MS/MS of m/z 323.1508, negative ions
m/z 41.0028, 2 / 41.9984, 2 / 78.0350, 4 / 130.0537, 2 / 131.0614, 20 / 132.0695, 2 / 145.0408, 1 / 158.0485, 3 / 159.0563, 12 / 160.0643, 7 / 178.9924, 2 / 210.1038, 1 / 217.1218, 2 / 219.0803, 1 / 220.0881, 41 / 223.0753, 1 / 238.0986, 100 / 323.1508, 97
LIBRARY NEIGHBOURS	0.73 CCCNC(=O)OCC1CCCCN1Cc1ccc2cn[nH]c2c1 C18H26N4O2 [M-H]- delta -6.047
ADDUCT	[M-H]-
NEUTRAL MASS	324.1586
CANDIDATE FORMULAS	C10H21F5N4O2 (-1.2 ppm), C18H20N4O2 (-1.7 ppm), C13H20F4N4O (+2.3 ppm), C17H24O6 (+2.4 ppm), C10H22ClFN8O (-2.6 ppm); 18 CHNOPSFCl formulas within 5 ppm
FORMULA	C18H20N4O2
FRAGMENTS	238.0986 C14H12N3O-; 220.0881 C14H10N3-; 131.0614 C8H7N2-
GROUPS	amide, primary amine, benzene ring, pyridine
SMILES	CC(N)CC(=O)Nc1ccc2c(c1)CCN2C(=O)c1cccnc1
INSTRUMENT	Orbitrap ID-X, MSn scans merged into one pseudo-MS2
COLLISION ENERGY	merged NCE 20/40/45/60
